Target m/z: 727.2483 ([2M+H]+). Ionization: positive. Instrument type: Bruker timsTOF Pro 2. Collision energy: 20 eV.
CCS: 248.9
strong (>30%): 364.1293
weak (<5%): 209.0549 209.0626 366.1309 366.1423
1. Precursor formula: C40H35N6O8+
2. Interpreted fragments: 364.1293 C20H18N3O4+
3. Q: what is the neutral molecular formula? C20H17N3O4
4. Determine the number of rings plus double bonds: 14
5. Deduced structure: Cc1c(C(=O)N2CCOCC2c2ncon2)oc2c1ccc1ccccc12
6. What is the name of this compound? 4-{3-methylnaphtho[1,2-b]furan-2-carbonyl}-3-(1,2,4-oxadiazol-3-yl)morpholine
